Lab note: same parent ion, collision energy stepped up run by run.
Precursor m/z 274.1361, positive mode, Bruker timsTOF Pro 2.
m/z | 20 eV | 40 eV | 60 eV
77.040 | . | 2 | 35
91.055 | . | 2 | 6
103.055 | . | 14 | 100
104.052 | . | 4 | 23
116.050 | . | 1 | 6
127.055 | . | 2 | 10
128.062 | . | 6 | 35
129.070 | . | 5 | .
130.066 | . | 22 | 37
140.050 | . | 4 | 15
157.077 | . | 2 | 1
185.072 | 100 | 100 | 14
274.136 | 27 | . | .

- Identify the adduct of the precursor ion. [M+H]+
- What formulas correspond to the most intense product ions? 185.072 C11H9N2O+, 104.052 C4H7FNO+
- Which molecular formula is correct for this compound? C15H16FN3O
- Translate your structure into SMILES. Cc1c(-c2ccccc2)n[nH]c1C(=O)N1CC(CF)C1
